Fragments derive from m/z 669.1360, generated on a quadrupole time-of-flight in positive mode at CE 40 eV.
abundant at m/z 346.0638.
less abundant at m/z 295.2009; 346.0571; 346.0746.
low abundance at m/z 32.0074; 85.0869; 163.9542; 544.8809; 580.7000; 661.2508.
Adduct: [2M+Na]+
Formula: C14H14FN3O3S
Smiles: O=C(NCc1noc(-c2ccccc2F)n1)C1(O)CCSC1
